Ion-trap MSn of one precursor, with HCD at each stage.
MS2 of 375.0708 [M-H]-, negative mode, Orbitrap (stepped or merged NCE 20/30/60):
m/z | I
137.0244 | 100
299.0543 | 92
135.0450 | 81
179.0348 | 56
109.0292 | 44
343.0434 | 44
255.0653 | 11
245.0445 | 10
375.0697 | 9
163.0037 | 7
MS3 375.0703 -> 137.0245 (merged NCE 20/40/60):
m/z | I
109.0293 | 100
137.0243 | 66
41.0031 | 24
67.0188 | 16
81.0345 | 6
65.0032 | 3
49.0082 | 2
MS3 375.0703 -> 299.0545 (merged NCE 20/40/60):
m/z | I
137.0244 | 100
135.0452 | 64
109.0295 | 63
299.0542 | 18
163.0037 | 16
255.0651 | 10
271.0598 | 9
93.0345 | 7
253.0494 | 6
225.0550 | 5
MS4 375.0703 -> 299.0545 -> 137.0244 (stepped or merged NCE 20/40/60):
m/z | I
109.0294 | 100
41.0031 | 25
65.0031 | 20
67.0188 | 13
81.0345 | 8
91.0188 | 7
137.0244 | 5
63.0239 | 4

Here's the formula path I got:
C18H15O9- -(C11H10O6)-> C7H5O3-
C18H15O9- -(C2H4O3)-> C16H11O6- -(C9H6O3)-> C7H5O3-
1. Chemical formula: C18H16O9
2. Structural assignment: COCc1c(O)c(C(=O)O)c(C)c2c1OC(=O)c1c(C)cc(O)c(O)c1O2
